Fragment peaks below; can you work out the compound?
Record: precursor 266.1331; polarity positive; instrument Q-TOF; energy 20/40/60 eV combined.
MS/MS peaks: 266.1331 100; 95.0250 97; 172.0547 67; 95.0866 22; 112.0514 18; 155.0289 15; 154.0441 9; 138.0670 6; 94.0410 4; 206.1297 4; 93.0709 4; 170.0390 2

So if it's [M+H]+, the molecule itself is 266.1331 - 1.0073 = 265.1258 Da.
Filtering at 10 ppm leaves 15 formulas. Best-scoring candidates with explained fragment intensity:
C10H20FN3O2S -0.8 ppm, 50%
C13H19N3OS +3.5 ppm, 100%
C12H21ClFNO2 +5.0 ppm, 40%
C11H21FNO3P +5.7 ppm, 42%
C10H17F2N3O3 +7.6 ppm, 48%
Highest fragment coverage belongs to C13H19N3OS, which deviates by +3.5 ppm and has RDBE 6.
Fragment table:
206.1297 C11H16N3O+, loss of C2H4S
172.0547 C6H10N3OS+, loss of C7H10
155.0289 C6H7N2OS+, loss of C7H13N
154.0441 C6H8N3S+, loss of C7H12O
138.0670 C6H8N3O+, loss of C7H12S
112.0514 C4H6N3O+, loss of C9H14S
95.0866 C7H11+, loss of C6H9N3OS
95.0250 C4H3N2O+, loss of C9H17NS
94.0410 C4H4N3+, loss of C9H16OS
Matched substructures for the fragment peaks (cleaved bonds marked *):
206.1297 *N(CC1(*)CCCCC1)C(=O)c1cc[nH]n1
172.0547 *SCCN(*)C(=O)c1cc[nH]n1
112.0514 *N(*)C(=O)c1cc[nH]n1
95.0866 *CC1(*)CCCCC1
These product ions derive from C1CCCC2(C1)CN(C(=O)c1cc[nH]n1)CCS2, molecular formula C13H19N3OS.
